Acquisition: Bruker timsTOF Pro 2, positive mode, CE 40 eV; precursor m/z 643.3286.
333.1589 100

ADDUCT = [2M+Na]+
FORMULA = C16H23FN2O3
